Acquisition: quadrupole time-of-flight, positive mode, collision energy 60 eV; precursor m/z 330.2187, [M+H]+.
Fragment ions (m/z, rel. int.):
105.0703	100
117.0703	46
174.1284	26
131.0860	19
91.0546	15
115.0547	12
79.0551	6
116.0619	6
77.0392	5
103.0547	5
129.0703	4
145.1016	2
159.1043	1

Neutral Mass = 329.2103
Precursor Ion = C19H28N3O2+
Fragments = 174.1284 C12H16N+; 131.0860 C10H11+; 117.0703 C9H9+; 105.0703 C8H9+; 91.0546 C7H7+
Diagnostic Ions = 91.0546 = benzyl/tropylium, 77.0392 = phenyl
Formula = C19H27N3O2
Rdbe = 8
Groups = amide; tertiary amine; benzene ring; piperidine
Smiles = CC(C(=O)N1CCCC(C(N)=O)C1)N1CCCc2ccccc2C1
Name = 1-[2-(2,3,4,5-tetrahydro-1H-2-benzazepin-2-yl)propanoyl]piperidine-3-carboxamide
